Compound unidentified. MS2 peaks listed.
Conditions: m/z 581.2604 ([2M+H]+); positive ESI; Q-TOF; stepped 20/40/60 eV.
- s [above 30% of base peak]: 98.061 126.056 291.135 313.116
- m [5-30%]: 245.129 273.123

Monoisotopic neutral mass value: 290.1267
Annotated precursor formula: C30H37N4O8+
Write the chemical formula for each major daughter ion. 291.135 C15H19N2O4+; 126.056 C6H8NO2+; 98.061 C5H8NO+
Give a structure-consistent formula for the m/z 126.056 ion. C6H8NO2+
Candidate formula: C15H18N2O4
Ring/double-bond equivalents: 8
Functional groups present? carboxylic acid, amide, lactam, benzene ring
Q: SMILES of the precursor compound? O=C(CN1CCCC1=O)NC(Cc1ccccc1)C(=O)O
